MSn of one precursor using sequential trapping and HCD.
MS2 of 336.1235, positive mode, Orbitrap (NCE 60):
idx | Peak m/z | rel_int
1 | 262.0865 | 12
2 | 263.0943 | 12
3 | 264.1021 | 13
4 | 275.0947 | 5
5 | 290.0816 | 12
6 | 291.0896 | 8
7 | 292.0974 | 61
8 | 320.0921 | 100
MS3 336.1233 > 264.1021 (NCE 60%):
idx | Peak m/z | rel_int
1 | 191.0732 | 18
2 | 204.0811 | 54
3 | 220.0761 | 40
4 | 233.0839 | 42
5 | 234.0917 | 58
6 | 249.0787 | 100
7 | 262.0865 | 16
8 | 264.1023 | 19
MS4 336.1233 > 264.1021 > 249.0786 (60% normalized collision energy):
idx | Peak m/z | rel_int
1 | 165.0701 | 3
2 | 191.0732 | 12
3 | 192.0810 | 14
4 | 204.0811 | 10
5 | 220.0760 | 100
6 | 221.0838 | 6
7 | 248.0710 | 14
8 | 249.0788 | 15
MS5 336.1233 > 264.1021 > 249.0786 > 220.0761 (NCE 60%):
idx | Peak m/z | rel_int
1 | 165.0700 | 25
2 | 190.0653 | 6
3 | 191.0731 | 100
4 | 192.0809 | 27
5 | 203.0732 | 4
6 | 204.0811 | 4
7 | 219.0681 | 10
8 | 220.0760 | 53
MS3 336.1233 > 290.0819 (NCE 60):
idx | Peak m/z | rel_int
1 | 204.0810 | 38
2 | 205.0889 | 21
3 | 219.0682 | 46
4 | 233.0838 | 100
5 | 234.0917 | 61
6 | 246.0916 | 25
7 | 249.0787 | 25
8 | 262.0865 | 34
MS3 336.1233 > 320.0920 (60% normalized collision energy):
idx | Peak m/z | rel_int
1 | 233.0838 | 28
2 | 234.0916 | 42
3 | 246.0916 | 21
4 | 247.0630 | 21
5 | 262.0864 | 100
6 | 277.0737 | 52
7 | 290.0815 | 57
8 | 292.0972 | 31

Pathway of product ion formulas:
C20H18NO4+ -(C3H4O2)-> C17H14NO2+ -(CH3)-> C16H11NO2+ -(CHO)-> C15H10NO+
C20H18NO4+ -(C2H6O)-> C18H12NO3+
C20H18NO4+ -(CH4)-> C19H14NO4+
Adduct: [M]+
Formula: C20H18NO4+
Np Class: Alkaloids / Tyrosine alkaloids / Protoberberine alkaloids
Smiles: c12ccc3c(c1c[n+]1c(c2)-c2cc(OC)c(OC)cc2CC1)OCO3
Name: Epiberberine
Reported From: Coptis chinensis, Corydalis yanhusuo, Coptis japonica and 4 more
